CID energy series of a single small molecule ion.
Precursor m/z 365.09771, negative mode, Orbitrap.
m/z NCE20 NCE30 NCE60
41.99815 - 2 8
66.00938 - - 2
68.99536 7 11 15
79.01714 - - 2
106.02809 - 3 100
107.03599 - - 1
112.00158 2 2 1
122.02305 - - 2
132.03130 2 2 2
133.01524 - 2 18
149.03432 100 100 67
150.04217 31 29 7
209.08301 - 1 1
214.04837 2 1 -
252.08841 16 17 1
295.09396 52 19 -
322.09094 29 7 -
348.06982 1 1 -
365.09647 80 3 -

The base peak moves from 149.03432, C5H3N5O-, at the lowest energy to 106.02809, C4H2N4-, at the highest.
Question: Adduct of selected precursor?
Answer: [M-H]-
Question: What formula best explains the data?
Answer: C15H13F3N6O2
Question: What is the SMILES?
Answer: Nc1nc(OCc2ccc(CNC(=O)C(F)(F)F)cc2)c2[nH]cnc2n1
